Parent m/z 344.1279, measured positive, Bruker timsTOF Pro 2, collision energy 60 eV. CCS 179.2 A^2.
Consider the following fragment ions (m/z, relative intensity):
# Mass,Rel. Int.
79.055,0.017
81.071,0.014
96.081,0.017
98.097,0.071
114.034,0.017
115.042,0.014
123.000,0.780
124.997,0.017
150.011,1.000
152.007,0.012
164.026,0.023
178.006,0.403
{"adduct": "[M+H]+", "neutral_mass": "343.1200", "fragments": "178.006 C9H5ClNO+, 150.011 C8H5ClN+, 98.097 C6H12N+", "formula": "C17H18ClN5O", "groups": "amide; benzene ring; indole; piperidine; aryl chloride", "smiles": "O=C(c1[nH]c2ccccc2c1Cl)N1CCCC(Cn2ccnn2)C1"}
